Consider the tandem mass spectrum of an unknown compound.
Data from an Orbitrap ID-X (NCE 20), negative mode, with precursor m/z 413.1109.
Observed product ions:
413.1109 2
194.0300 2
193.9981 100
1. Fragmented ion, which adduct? [M-H]-
2. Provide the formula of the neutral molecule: C17H18ClF3N6O
3. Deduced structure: CN1CCN(c2ncc(NC(=O)Nc3ccc(Cl)c(C(F)(F)F)c3)cn2)CC1
